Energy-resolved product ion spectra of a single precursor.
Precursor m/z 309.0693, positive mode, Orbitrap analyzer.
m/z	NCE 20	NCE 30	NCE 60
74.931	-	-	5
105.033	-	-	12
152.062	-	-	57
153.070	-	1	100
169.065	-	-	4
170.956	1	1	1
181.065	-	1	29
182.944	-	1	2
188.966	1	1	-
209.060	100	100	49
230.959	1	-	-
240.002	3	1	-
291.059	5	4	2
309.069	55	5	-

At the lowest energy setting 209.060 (C14H9O2+) is the base peak; at the highest, 153.070 (C12H9+) is.
1. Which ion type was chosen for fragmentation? [M+H]+
2. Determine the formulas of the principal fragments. 209.060 C14H9O2+, 181.065 C13H9O+, 153.070 C12H9+, 152.062 C12H8+, 105.033 C7H5O+
3. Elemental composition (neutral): C17H12N2O2S
4. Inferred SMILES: O=C(Nc1nccs1)c1ccc(C(=O)c2ccccc2)cc1
